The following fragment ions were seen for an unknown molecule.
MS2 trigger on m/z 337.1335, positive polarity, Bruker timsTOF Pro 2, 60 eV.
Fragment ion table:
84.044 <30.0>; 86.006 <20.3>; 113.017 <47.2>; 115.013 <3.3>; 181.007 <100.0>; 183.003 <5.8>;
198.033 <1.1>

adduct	[M+H]+
precursor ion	C15H21N4O3S+
fragments	181.007 C7H5N2O2S+, 113.017 C4H5N2S+, 84.044 C4H6NO+
formula	C15H20N4O3S
smiles	CC(C)(C)N1CC(NC(=O)c2cnc3n(c2=O)CCS3)CC1=O
